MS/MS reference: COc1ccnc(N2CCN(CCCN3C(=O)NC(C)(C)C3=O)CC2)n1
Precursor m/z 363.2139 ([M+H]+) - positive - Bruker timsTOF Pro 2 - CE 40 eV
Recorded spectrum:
ProductMz: 95.061, 109.040, 113.071, 124.087, 141.067, 141.103, 152.083, 169.098, 178.098, 180.114, 212.140, 363.214
Relative: 4, 3, 6, 2, 6, 18, 100, 40, 18, 5, 5, 3
Ion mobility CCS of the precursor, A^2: 190.3
